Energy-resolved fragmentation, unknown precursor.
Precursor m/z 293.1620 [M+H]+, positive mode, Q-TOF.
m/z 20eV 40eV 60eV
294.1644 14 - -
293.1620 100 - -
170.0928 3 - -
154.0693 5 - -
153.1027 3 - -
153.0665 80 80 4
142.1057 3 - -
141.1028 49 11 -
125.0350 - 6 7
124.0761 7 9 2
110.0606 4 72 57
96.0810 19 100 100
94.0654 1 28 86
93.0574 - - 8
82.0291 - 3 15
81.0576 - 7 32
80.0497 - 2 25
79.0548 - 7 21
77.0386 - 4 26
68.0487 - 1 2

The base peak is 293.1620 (C14H21N4O3+) when the collision energy is low and 96.0810 (C6H10N+) when it is high.
FRAGMENTS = 153.0665 C7H9N2O2+; 141.1028 C7H13N2O+; 110.0606 C6H8NO+; 96.0810 C6H10N+; 94.0654 C6H8N+; 81.0576 C5H7N+; 80.0497 C5H6N+; 79.0548 C6H7+
FORMULA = C14H20N4O3
SMILES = CCn1cc(CNC(=O)C23CCC2CNC3)c(=O)[nH]c1=O
